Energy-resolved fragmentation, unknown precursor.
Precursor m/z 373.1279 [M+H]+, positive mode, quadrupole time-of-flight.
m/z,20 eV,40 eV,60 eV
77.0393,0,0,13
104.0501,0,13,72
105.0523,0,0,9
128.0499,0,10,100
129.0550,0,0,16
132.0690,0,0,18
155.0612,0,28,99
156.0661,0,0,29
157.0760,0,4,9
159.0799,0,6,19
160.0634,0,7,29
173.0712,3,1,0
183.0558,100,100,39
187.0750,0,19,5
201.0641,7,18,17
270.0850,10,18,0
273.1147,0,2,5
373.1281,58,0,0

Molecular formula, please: C19H15F3N4O
Deduced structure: O=C(Nc1ccccc1NCC(F)(F)F)c1cnc(-c2ccccc2)nc1
Q: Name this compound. 2-phenyl-N-{2-[(2,2,2-trifluoroethyl)amino]phenyl}pyrimidine-5-carboxamide
